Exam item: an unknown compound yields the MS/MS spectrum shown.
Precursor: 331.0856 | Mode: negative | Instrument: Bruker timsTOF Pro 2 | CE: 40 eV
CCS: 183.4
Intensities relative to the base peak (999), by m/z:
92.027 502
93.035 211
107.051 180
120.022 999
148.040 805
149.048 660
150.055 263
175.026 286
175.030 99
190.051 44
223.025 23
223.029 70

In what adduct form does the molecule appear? [M-H]-
Neutral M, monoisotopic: 332.0928
Which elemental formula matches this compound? C17H17ClN2O3
How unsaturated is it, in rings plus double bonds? 10
What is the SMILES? C(NC(=O)c1ccc(OC)cc1)C(=O)NCc1cccc(Cl)c1
